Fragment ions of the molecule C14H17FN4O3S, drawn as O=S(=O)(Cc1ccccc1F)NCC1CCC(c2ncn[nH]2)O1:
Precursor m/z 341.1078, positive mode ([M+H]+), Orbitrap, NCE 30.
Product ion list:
109.045	100
134.071	5
152.082	16
215.060	2
259.136	2
260.120	4
277.147	12
